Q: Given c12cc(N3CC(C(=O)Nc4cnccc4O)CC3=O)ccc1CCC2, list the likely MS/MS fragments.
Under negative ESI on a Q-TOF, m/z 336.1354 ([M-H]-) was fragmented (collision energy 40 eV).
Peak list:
peaks = [
    (108.034,0.07,"C5H4N2O-"),
    (109.041,1.00,"C5H5N2O-"),
    (119.026,0.32,"C6H3N2O-"),
    (132.082,0.06,"C9H10N-"),
    (135.020,0.06,"C6H3N2O2-"),
    (147.057,0.09,"C8H7N2O-"),
    (159.057,0.08,"C9H7N2O-"),
    (177.067,0.03,"C9H9N2O2-"),
    (191.047,0.09,"C9H7N2O3-"),
    (203.047,0.08,"C10H7N2O3-"),
    (226.088,0.03,"C14H12NO2-")
]
